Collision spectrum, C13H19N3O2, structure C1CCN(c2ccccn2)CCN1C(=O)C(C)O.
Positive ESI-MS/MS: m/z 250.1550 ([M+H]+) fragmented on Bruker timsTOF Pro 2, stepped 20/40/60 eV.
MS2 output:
78.0344 15 C5H4N+
107.0607 32 C6H7N2+
121.0764 28 C7H9N2+
130.0866 11 C6H12NO2+
133.0762 4 C8H9N2+
135.0920 27 C8H11N2+
147.0922 4 C9H11N2+
176.1187 3 C10H14N3+
178.1340 28 C10H16N3+
206.1292 3 C11H16N3O+
232.1447 4 C13H18N3O+
250.1552 100 C13H20N3O2+
